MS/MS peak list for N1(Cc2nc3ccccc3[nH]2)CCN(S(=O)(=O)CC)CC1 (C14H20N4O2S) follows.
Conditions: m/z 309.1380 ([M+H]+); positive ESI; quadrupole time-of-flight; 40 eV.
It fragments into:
x 83.0615 | relInt 4 | label C4H7N2+
x 97.0766 | relInt 29 | label C5H9N2+
x 99.0918 | relInt 3 | label C5H11N2+
x 104.0501 | relInt 5
x 131.0611 | relInt 77 | label C8H7N2+
x 179.0859 | relInt 5
x 191.0858 | relInt 100 | label C7H15N2O2S+
